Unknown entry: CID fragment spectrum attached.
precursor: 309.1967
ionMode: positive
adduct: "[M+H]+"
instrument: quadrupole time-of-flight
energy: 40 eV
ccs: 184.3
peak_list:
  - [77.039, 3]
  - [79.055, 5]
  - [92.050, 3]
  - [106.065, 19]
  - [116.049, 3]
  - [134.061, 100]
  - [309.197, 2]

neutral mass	308.1889
precursor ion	C20H25N2O+
fragments	134.061 C8H8NO+, 106.065 C7H8N+, 79.055 C6H7+
diagnostic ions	77.039 = phenyl
formula	C20H24N2O
rdbe	10
groups	amide; tertiary amine; benzene ring; piperidine
smiles	Cc1ccccc1C1CCN(Cc2cccc(C(N)=O)c2)CC1
